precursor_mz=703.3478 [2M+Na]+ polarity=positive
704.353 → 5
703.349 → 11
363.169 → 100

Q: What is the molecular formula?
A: C20H24N2O3
Q: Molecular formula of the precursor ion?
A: C40H48N4NaO6+
Q: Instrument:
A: Bruker timsTOF Pro 2
Q: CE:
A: 20 eV
Q: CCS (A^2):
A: 264.4
